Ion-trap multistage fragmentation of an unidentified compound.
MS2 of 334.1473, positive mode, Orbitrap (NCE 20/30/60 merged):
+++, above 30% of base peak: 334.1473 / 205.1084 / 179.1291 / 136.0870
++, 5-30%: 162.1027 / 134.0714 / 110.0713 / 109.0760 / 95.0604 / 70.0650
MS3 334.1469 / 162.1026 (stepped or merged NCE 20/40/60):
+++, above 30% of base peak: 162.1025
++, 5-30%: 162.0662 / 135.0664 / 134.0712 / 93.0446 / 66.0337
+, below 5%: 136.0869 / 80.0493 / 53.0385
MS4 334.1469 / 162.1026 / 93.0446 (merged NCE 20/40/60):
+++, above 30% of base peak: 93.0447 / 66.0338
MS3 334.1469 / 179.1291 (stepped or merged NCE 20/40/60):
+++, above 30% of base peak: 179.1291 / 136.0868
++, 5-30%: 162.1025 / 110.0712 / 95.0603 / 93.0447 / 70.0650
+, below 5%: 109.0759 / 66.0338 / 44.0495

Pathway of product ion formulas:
C16H18F2N5O+, minus C7H6F2N2O gives C9H12N3+, minus C4H7N gives C5H5N2+
C16H18F2N5O+, minus C7H3F2NO gives C9H15N4+
1. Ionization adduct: [M+H]+
2. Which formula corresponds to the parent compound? C16H17F2N5O
3. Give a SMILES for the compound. Cc1ccc(N2CCN(C(=O)Nc3cc(F)cc(F)c3)CC2)nn1
